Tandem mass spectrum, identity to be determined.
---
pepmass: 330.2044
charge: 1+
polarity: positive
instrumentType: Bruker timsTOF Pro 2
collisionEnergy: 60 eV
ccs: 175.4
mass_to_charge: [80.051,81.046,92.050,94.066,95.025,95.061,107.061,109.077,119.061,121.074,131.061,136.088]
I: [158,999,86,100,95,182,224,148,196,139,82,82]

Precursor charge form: [M+H]+
MolecularFormula: C16H23N7O
Predicted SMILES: n1ccc(C2OCCC2NCc2nnnn2C2CC2)n1CC1CC1
